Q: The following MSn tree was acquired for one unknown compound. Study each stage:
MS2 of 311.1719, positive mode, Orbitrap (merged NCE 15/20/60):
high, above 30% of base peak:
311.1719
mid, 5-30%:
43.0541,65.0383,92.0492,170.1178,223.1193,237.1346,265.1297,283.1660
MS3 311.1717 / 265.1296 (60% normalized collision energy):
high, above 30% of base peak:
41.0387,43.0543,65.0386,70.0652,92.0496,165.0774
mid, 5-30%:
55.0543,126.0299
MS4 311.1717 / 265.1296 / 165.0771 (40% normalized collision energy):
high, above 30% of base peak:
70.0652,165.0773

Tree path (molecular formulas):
C14H23N4O4+, minus C2H6O gives C12H17N4O3+, minus C5H8O2 gives C7H9N4O+
Ion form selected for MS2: [M+H]+. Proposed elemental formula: C14H22N4O4. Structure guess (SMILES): C(C)OC(=O)c1n[nH]nc1C1CCCN1C(=O)COCCC.
